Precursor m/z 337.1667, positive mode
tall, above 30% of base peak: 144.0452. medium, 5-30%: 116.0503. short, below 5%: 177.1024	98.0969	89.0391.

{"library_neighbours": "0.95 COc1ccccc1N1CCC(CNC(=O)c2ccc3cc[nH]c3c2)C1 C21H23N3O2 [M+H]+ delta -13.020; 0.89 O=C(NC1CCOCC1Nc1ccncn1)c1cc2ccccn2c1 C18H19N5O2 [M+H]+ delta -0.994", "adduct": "[M+H]+", "neutral_mass": "336.1586", "candidate_formulas": "C11H22ClFN8O (+1.5 ppm), C19H20N4O2 (+2.4 ppm), C16H24ClF3N2 (+4.2 ppm), C14H18F2N8 (-8.4 ppm), C17H30Cl2O2 (-8.5 ppm); 43 CHNOPSFCl formulas within 10 ppm", "formula": "C19H20N4O2", "fragments": "144.0452 C9H6NO+, 116.0503 C8H6N+", "rdbe": "12", "smiles": "c1(C(=O)NCc2cccc(N3CCOCC3)n2)ccc2cc[nH]c2c1", "instrument": "Bruker timsTOF Pro 2", "collision_energy": "40 eV", "ccs": "183.4"}
